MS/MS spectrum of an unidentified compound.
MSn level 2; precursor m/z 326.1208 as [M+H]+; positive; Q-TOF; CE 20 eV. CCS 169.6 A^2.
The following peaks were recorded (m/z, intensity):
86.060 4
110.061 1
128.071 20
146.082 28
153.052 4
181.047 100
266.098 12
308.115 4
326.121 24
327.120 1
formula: C16H17F2NO4
smiles: O=C(O)CC1CN(C(=O)C2CC2c2cc(F)ccc2F)CCO1
